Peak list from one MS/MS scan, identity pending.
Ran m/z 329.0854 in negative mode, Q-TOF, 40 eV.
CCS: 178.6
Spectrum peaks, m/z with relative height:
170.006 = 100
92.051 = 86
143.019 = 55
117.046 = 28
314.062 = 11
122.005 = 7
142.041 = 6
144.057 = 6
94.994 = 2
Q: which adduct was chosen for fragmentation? [M-H]-
Can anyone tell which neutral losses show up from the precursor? CH3 (a methyl radical) to 314.062
Deduce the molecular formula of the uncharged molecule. C16H12F2N4O2
Enter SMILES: COc1c(F)cc(NC(=O)c2cnn(-c3ccccc3)n2)cc1F
